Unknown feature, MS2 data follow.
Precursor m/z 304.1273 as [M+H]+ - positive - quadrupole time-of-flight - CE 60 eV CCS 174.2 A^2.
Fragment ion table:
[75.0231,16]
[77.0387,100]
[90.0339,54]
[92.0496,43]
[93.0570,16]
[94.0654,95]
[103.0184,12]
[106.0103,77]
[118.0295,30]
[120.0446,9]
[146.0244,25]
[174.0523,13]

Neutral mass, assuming [M+H]+: 304.1273 - 1.0073 = 303.1200 Da.
Mass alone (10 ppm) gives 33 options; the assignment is C13H16F3N3O2, error +1.9 ppm, RDBE 6.
Fragment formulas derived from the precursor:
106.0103 C3H2F2NO+, loss of C10H15FN2O
94.0654 C6H8N+, loss of C7H9F3N2O2
92.0496 C6H6N+, loss of C7H11F3N2O2
90.0339 C6H4N+, loss of C7H13F3N2O2
77.0387 C6H5+, loss of C7H12F3N3O2; phenyl
Solution: 3-{[(propan-2-yl)carbamoyl]amino}-N-(2,2,2-trifluoroethyl)benzamide (C13H16F3N3O2), SMILES CC(C)NC(=O)Nc1cccc(C(=O)NCC(F)(F)F)c1.
